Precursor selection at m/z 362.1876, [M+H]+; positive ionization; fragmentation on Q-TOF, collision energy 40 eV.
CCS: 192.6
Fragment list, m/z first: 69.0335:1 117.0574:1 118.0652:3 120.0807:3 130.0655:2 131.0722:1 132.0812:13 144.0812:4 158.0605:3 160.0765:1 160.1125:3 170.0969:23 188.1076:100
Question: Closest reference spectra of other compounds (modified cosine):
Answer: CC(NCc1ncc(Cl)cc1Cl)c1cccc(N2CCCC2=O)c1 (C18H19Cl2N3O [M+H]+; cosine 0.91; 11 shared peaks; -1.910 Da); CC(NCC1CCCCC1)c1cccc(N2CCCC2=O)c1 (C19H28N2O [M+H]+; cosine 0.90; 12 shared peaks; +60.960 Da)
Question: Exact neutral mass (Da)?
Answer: 361.1790
Question: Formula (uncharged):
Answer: C22H23N3O2
Question: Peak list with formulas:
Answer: 188.1076 C12H14NO+; 170.0969 C12H12N+; 160.1125 C11H14N+; 158.0605 C10H8NO+; 144.0812 C10H10N+; 132.0812 C9H10N+
Question: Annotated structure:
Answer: Cc1ccc2[nH]c(C(=O)NC(C)c3cccc(N4CCCC4=O)c3)cc2c1
Question: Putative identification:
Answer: 5-methyl-N-{1-[3-(2-oxopyrrolidin-1-yl)phenyl]ethyl}-1H-indole-2-carboxamide
